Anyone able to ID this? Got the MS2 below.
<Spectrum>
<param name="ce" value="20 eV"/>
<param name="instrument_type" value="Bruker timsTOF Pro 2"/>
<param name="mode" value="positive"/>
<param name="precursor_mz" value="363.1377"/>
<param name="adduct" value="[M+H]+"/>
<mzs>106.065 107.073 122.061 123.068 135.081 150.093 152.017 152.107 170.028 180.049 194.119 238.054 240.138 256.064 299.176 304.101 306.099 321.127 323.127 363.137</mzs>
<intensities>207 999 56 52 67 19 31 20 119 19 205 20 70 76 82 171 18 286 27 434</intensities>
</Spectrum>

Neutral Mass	362.1300
Precursor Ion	C18H23N2O4S+
Fragments	321.127 C16H21N2O3S+; 107.073 C7H9N+; 106.065 C7H8N+
Neutral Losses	C2H2O (ketene) to 321.127
Formula	C18H22N2O4S
Rdbe	9
Groups	amide, methoxy, aniline nitrogen, sulfonamide, benzene ring
Smiles	COc1ccc(CCNC(C)=O)cc1S(=O)(=O)N(C)c1ccccc1
Name	N-(2-{4-methoxy-3-[methyl(phenyl)sulfamoyl]phenyl}ethyl)acetamide
